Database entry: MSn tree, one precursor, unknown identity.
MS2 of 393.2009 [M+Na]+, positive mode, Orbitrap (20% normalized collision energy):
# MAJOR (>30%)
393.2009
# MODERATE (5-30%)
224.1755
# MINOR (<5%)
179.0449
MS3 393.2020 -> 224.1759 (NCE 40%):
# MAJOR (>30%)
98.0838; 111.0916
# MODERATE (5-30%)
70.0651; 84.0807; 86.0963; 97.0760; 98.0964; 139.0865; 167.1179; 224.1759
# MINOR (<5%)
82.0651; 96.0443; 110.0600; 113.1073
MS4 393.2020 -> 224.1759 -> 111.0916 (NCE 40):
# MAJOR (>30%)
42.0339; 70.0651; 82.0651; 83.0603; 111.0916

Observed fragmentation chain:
C19H26N6NaO2+ -(C7H4N3NaO)-> C12H22N3O+ -(C6H11NO)-> C6H11N2+
- Formula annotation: C19H26N6O2
- Predicted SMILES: O=C(CN1CCN(Cc2nc(-c3ccccn3)no2)CC1)N1CCCCC1
